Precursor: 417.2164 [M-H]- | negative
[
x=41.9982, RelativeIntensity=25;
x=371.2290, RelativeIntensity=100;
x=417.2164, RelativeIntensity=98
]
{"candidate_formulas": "C17H37F2N2O3PS (+1.5 ppm), C20H31N6O2P (-2.2 ppm), C16H36F2N4O2S2 (-2.6 ppm), C16H33F3N4O3S (+2.7 ppm), C18H34N4O5S (-3.1 ppm); 49 CHNOPSFCl formulas within 5 ppm", "formula": "C18H34N4O5S", "fragments": "371.2290 C17H31N4O5-; 41.9982 CNO-", "smiles": "NCCOCCOCCOCCNC(=O)CCCCC1SCC2NC(=O)NC21", "name": "Biotin-PEG3-Amine", "instrument": "Orbitrap ID-X", "collision_energy": "merged NCE 20/30/60"}
